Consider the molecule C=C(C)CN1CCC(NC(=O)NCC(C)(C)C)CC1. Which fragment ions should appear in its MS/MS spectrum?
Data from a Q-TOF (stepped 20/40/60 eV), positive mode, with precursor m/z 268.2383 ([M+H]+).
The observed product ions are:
mz <- c(82.0666, 84.0820, 110.0972, 125.0717, 136.1130, 138.1286, 155.1549, 181.1344, 268.2391)
intensity <- c(4, 5, 2, 3, 3, 46, 15, 33, 100)
